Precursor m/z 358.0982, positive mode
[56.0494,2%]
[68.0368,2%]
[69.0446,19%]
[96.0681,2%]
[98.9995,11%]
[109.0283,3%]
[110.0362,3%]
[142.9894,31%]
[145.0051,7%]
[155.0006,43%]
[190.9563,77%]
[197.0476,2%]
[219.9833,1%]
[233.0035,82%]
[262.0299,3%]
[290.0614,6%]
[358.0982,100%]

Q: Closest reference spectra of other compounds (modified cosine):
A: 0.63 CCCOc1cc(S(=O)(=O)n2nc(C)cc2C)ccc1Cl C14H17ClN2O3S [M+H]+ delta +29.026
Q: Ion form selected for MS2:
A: [M+H]+
Q: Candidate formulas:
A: C13H13F6N3O2 (-0.8 ppm), C15H20ClN3O3S (-1.3 ppm), C23H16ClNO (-3.1 ppm); 51 CHNOPSFCl formulas within 5 ppm
Q: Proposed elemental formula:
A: C15H20ClN3O3S
Q: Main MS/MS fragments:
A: 290.0614 C12H17ClNO3S+; 233.0035 C9H10ClO3S+; 190.9563 C6H4ClO3S+; 98.9995 C5H4Cl+; 69.0446 C3H5N2+
Q: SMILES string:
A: CCCOc1cc(S(=O)(=O)NCCCn2ccnc2)ccc1Cl
Q: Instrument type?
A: Orbitrap ID-X
Q: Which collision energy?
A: stepped or merged NCE 20/45/60
